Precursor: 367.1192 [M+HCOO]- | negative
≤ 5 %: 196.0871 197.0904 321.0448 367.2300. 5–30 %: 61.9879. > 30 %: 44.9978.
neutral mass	322.1212
candidate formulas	C13H18N6O2S (-0.6 ppm), C11H20FN4O4P (+1.2 ppm), C15H19ClN4O2 (+4.2 ppm), C14H19N4O3P (+4.7 ppm), C8H13F3N10O (-4.9 ppm); 28 CHNOPSFCl formulas within 5 ppm
formula	C13H18N6O2S
precursor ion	C14H19N6O4S-
groups	sulfonamide, piperazine, imidazole
smiles	Cc1nccn1-c1ccc(N2CCN(S(C)(=O)=O)CC2)nn1
instrument	Orbitrap ID-X
collision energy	NCE 15/20/60 merged
